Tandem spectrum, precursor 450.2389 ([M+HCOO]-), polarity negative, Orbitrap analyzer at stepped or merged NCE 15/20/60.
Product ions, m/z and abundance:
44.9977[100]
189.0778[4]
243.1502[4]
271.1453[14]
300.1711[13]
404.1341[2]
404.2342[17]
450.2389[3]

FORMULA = C25H31N3O2
SMILES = O=C(NC1CCN(Cc2ccccc2)CC1)C1CC(=O)N(CCc2ccccc2)C1
NAME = N-(1-BENZYLPIPERIDIN-4-YL)-5-OXO-1-(2-PHENYLETHYL)PYRROLIDINE-3-CARBOXAMIDE
